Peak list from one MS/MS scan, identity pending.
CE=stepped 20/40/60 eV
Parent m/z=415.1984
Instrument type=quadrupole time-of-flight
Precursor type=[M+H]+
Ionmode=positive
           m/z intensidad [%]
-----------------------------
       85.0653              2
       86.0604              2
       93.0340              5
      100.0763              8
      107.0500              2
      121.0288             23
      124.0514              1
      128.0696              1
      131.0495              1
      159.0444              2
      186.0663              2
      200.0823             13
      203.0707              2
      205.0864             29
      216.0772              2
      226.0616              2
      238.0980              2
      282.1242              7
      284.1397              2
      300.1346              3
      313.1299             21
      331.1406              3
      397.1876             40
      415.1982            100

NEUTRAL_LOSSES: H2O (water) to 397.1876
Write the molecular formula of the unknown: C21H26N4O5
Compound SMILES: O1CCCC1COc1cccc(C(=O)Nc2ccn(CC(=O)N3CCOCC3)n2)c1
